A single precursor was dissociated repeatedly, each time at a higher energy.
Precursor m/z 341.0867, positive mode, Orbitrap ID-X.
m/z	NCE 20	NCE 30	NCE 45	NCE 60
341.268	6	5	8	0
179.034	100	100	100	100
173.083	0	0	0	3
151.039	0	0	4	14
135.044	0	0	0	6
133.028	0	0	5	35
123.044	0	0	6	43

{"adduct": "[M+H]+", "fragments": "179.034 C9H7O4+, 151.039 C8H7O3+, 133.028 C8H5O2+", "formula": "C15H16O9", "np_class": "Shikimates and Phenylpropanoids; Coumarins; Simple coumarins", "name": "Cichoriin", "smiles": "O=c1ccc2cc(O)c(OC3OC(CO)C(O)C(O)C3O)cc2o1"}
